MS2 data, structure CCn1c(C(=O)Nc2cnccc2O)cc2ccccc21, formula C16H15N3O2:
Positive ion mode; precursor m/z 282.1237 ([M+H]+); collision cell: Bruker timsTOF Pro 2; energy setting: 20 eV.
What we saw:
137.035 (12, C6H5N2O2+), 154.066 (3, C11H8N+), 172.076 (100, C11H10NO+), 264.114 (7, C16H14N3O+), 282.124 (4, C16H16N3O2+)
